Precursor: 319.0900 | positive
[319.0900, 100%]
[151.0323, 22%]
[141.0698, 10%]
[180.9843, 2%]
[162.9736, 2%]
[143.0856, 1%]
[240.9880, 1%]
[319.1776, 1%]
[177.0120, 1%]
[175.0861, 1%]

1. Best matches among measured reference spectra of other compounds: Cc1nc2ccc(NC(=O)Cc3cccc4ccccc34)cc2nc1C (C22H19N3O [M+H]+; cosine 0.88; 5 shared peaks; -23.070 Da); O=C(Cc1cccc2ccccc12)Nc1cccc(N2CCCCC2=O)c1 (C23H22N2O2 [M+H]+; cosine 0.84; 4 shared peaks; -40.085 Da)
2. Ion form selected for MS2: [M+H]+
3. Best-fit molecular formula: C19H14N2OS
4. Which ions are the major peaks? 151.0323 C7H7N2S+; 141.0698 C11H9+
5. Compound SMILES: O=C(Cc1cccc2ccccc12)Nc1ccc2scnc2c1
6. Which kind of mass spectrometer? Orbitrap ID-X
7. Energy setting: NCE 20
